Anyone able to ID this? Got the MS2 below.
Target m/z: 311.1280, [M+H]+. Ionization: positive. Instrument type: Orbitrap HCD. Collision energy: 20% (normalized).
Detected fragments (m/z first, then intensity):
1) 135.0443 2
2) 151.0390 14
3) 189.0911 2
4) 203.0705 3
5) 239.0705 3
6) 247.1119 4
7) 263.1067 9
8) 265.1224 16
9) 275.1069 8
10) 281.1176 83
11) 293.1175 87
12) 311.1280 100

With [M+H]+ as the ion type, we get M = 311.1280 - 1.0073 = 310.1207.
Even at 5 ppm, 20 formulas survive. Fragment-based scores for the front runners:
C11H20ClFN4O3 -0.2 ppm, 89%
C10H20FN4O4P +0.3 ppm, 93%
C19H18O4 +0.7 ppm, 96%
C11H19F5O4 +1.2 ppm, 87%
C9H16F2N6O4 +2.0 ppm, 89%
Fragment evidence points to C19H18O4; deviation +0.7 ppm, 11 rings plus double bonds.
Reading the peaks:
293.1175 C19H17O3+, loss of water (H2O)
281.1176 C18H17O3+, loss of formaldehyde (CH2O)
265.1224 C18H17O2+, loss of CH2O2
263.1067 C18H15O2+, loss of CH4O2
151.0390 C8H7O3+, loss of C11H12O
Observed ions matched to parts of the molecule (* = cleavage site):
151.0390 *C(=O)c1cccc(O)c1C(*)O
The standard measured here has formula C19H18O4 and structure CC1Cc2ccc3c(c2C(O)C1)C(=O)c1cccc(O)c1C3O.
What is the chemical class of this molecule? Phenanthrenes and derivatives / Phenanthrols
